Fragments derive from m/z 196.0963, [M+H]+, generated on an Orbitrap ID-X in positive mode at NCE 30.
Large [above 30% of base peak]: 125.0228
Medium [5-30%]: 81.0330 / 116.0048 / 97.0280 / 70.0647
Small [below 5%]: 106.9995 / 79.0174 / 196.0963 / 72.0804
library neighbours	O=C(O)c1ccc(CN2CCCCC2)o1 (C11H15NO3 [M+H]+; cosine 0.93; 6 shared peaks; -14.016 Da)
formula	C10H13NO3
fragments	125.0228 C6H5O3+; 97.0280 C5H5O2+; 81.0330 C5H5O+; 79.0174 C5H3O+; 70.0647 C4H8N+
neutral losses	C4H9N (pyrrolidine) to 125.0228
smiles	O=C(O)c1ccc(CN2CCCC2)o1
